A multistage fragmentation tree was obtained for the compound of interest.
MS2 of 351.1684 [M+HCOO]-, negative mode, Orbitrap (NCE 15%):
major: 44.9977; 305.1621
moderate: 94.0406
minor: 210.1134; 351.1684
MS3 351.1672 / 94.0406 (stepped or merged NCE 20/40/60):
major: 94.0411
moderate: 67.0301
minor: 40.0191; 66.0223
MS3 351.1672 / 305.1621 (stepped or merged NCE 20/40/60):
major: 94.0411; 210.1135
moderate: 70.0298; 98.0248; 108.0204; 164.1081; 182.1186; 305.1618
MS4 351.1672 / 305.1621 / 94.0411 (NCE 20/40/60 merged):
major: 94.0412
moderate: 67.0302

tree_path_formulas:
C16H23N4O5-, minus C12H19NO5 gives C4H4N3-
C16H23N4O5-, minus CH2O2 gives C15H21N4O3-, minus C11H17NO3 gives C4H4N3-
1. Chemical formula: C15H22N4O3
2. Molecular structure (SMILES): O=C(NC1CCC(CO)CC1)C1CC(=O)N(c2cn[nH]c2)C1
